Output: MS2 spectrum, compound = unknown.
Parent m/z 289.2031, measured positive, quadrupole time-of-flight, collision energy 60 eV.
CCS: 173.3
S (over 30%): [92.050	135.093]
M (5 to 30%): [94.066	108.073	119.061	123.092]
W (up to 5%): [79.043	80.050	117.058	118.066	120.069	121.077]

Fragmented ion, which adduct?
[M+H]+
What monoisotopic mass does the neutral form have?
288.1950
Molecular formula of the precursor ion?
C16H25N4O+
Top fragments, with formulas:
135.093 C8H11N2+; 123.092 C7H11N2+; 121.077 C7H9N2+; 119.061 C7H7N2+; 117.058 C8H7N+; 94.066 C6H8N+; 92.050 C6H6N+; 80.050 C5H6N+
Name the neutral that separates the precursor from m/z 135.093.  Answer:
C8H14N2O
Predicted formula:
C16H24N4O
Best-matching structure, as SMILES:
CN(C)c1ncccc1CNC(=O)NC1CC2CCC1C2
